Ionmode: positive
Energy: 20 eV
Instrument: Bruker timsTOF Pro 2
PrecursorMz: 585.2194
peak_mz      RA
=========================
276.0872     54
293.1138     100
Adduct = [2M+H]+
Formula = C14H16N2O5
Fragments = 293.1138 C14H17N2O5+; 276.0872 C14H14NO5+
Smiles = NC(=O)c1ccc(OCC(=O)N2CCCC2C(=O)O)cc1
Name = 1-[2-(4-carbamoylphenoxy)acetyl]pyrrolidine-2-carboxylic acid
